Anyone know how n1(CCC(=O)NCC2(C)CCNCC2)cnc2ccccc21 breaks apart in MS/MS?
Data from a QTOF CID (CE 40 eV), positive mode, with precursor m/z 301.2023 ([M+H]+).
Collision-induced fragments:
{"mz_array": [112.113,301.204,173.072,183.150,119.061,83.087,110.097,84.082,157.076,145.040], "intensity_array": [1.000,0.095,0.081,0.077,0.073,0.062,0.054,0.033,0.025,0.022], "assignment": ["C7H14N+","C17H25N4O+","C10H9N2O+","C10H19N2O+","C7H7N2+","C6H11+","C7H12N+","C5H10N+","C10H9N2+",""]}
CCS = 165.6
